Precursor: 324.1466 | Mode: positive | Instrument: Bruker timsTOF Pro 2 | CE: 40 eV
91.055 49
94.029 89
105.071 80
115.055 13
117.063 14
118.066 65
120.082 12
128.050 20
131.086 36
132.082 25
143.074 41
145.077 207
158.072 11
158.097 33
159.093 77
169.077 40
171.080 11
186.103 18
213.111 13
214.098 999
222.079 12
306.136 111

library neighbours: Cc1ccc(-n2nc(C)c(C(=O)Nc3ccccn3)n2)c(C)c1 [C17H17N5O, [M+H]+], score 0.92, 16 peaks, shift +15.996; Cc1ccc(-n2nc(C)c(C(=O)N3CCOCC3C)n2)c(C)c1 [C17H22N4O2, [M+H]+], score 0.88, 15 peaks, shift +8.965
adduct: [M+H]+
formula: C17H17N5O2
fragments: 306.136 C17H16N5O+, 214.098 C12H12N3O+, 169.077 C11H9N2+, 105.071 C8H9+, 94.029 C5H4NO+, 91.055 C7H7+
smiles: Cc1ccc(-n2nc(C)c(C(=O)Nc3ncccc3O)n2)c(C)c1
